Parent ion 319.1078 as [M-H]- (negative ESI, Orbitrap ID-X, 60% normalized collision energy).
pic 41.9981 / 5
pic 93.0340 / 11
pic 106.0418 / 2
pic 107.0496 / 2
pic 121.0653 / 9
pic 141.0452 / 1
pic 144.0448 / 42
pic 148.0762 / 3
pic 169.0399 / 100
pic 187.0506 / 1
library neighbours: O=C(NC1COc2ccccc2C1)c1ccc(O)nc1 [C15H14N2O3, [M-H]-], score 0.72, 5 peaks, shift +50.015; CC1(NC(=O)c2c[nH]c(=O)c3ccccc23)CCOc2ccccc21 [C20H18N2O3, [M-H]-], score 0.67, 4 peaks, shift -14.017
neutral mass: 320.1161
candidate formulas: C9H22FN2O7P (+0.7 ppm), C16H20ClF3O (-1.3 ppm), C19H16N2O3 (-3.2 ppm), C13H21ClN2O5 (+3.7 ppm); 30 CHNOPSFCl formulas within 5 ppm
formula: C19H16N2O3
rdbe: 13
smiles: CC1Oc2ccccc2C1NC(=O)c1c[nH]c(=O)c2ccccc12
